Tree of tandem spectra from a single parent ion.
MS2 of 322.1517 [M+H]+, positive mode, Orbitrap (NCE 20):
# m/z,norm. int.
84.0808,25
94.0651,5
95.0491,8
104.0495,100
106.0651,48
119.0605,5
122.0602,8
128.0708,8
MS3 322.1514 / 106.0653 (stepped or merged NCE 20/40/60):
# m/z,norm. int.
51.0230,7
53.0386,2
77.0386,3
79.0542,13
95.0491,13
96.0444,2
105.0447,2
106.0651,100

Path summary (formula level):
C14H20N5O4+, minus C7H12N4O4 gives C7H8N+
FORMULA	C14H19N5O4
SMILES	C(CCNC(=O)OCc1ccccc1N=[N+]=[N-])CC(N)C(=O)O
